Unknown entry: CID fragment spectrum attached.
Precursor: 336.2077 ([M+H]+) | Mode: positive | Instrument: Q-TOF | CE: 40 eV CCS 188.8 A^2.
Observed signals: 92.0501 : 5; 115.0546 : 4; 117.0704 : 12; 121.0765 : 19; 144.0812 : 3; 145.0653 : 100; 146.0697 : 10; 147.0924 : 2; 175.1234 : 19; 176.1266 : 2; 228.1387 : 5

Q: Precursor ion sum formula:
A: C21H26N3O+
Q: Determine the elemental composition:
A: C21H25N3O
Q: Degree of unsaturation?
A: 11
Q: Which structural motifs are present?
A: amide, tertiary amine, benzene ring, pyridine, piperidine
Q: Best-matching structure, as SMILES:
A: O=C(NC1CCN(Cc2ccccn2)CC1)c1ccc2c(c1)CCC2
